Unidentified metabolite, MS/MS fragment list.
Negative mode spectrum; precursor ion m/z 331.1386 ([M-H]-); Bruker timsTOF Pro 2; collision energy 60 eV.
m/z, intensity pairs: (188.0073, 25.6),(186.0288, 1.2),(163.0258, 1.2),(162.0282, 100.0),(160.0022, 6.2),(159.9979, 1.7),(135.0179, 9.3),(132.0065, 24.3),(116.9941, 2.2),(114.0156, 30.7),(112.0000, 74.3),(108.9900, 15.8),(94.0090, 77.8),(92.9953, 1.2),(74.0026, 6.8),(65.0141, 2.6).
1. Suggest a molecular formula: C14H19F3N4O2
2. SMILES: CC(C)(C)C1CN(C(=O)Nc2ccc(C(F)(F)F)nn2)CCO1
